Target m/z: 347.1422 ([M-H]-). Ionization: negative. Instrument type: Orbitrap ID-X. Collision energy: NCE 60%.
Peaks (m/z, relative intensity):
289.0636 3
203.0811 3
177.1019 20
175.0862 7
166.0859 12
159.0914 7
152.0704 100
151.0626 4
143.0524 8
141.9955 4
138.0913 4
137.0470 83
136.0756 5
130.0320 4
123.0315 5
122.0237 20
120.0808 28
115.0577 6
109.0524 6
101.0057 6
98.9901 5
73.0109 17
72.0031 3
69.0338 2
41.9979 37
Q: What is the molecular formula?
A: C18H24N2O3S
Q: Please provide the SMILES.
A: C1(=O)C(CC)SC(CC)C(=O)N1CC(=O)Nc1cccc(C)c1C
